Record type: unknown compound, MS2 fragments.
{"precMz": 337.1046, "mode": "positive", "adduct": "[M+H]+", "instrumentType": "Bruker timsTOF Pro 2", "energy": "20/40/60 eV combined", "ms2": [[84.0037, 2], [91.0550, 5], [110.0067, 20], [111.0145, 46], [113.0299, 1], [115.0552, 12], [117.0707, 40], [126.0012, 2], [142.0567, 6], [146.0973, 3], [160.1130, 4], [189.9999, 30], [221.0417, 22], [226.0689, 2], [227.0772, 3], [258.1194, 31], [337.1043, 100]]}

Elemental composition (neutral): C16H20N2O2S2
SMILES: CS(=O)(=O)Cc1nc(CN(C)C2Cc3ccccc3C2)cs1
